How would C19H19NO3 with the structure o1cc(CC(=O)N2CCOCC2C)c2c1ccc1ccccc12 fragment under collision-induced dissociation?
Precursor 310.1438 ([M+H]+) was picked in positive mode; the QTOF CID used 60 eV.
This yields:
MZ 70.0289 INT 21
MZ 72.0444 INT 6
MZ 84.0813 INT 2
MZ 102.0914 INT 10
MZ 127.0547 INT 5
MZ 151.0549 INT 19
MZ 152.0624 INT 100
MZ 153.0701 INT 77
MZ 181.0654 INT 29
